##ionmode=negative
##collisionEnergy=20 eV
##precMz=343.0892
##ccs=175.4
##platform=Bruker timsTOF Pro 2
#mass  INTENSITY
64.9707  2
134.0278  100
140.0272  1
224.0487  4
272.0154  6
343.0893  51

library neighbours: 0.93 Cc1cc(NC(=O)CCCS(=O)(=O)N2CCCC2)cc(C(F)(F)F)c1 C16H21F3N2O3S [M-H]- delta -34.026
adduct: [M-H]-
formula: C15H21ClN2O3S
smiles: Cc1ccc(Cl)c(NC(=O)CCCS(=O)(=O)N2CCCC2)c1
